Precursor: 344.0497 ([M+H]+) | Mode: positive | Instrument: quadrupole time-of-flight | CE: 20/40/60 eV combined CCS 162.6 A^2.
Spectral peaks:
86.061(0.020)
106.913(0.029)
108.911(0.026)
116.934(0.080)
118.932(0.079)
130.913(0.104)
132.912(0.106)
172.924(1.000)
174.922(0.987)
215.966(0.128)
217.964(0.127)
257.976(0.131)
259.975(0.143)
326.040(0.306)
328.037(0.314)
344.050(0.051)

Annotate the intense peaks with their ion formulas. 326.040 C14H17BrNO3+, 257.976 C9H9BrNO3+, 215.966 C7H7BrNO2+, 172.924 C5H2BrO2+, 116.934 C3H2Br+. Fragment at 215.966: C7H7BrNO2+. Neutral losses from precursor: H2O (water) to 326.040. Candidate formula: C14H18BrNO4. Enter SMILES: O=C(c1ccoc1Br)N1CCOCC1C1CCCC1O.
